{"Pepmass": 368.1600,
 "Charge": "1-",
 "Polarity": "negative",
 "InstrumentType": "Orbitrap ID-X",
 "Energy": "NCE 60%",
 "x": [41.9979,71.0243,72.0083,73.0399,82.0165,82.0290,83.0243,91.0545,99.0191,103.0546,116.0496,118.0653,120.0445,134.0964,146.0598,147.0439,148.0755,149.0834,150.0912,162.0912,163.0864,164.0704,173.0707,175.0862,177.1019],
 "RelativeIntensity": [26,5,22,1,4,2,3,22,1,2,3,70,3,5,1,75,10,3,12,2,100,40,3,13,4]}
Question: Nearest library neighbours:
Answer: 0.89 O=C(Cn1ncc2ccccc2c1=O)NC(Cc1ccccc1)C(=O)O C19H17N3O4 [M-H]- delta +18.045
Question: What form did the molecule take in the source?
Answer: [M-H]-
Question: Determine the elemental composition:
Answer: C20H23N3O4
Question: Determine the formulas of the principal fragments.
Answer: 164.0704 C9H10NO2-; 163.0864 C9H11N2O-; 118.0653 C8H8N-; 72.0083 C2H2NO2-; 41.9979 CNO-
Question: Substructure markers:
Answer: 41.9979 = cyanate
Question: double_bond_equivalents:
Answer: 11
Question: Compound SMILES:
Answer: C1CCCc2nn(CC(=O)NC(Cc3ccccc3)C(=O)O)c(=O)cc2C1
